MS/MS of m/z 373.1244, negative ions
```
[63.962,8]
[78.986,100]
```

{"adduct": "[M+HCOO]-", "neutral_mass": "328.1257", "formula": "C15H21FN2O3S", "precursor_ion": "C16H22FN2O5S-", "fragments": "78.986 CH3O2S-, 63.962 O2S-", "rdbe": "6", "name": "N-[1-(2-fluorophenyl)piperidin-3-yl]-3-methanesulfonylpropanamide", "smiles": "CS(=O)(=O)CCC(=O)NC1CCCN(c2ccccc2F)C1", "instrument": "Bruker timsTOF Pro 2", "collision_energy": "40 eV", "ccs": "188.7"}
